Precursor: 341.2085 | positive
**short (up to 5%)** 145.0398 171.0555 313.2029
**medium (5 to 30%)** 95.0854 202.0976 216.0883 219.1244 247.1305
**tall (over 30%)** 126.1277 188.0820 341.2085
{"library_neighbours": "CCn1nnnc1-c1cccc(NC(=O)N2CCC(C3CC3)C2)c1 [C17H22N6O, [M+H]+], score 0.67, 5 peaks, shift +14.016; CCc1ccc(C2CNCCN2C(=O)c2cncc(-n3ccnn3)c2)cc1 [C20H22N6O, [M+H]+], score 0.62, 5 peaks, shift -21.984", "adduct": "[M+H]+", "candidate_formulas": "C18H24N6O (+0.2 ppm), C20H27F3O (-0.5 ppm), C10H28N8O3S (+2.1 ppm), C16H29N4O2P (-4.7 ppm); 18 CHNOPSFCl formulas within 5 ppm", "formula": "C18H24N6O", "precursor_ion": "C18H25N6O+", "smiles": "CN1CCN(C(=O)c2cncc(-n3ccnn3)c2)C2(CCCCC2)C1", "instrument": "Orbitrap ID-X", "collision_energy": "20% (normalized)"}
